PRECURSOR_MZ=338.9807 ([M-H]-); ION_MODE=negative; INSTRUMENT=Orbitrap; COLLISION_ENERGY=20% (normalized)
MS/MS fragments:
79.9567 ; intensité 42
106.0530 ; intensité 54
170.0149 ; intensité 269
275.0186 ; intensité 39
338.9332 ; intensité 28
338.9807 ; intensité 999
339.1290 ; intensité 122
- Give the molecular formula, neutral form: C13H13BrN2O2S
- Tentative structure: Brc1ccc(CS(=O)(=O)Nc2ccc(C)cn2)cc1
- Give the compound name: (4-bromophenyl)-N-(5-methyl-2-pyridinyl)methanesulfonamide
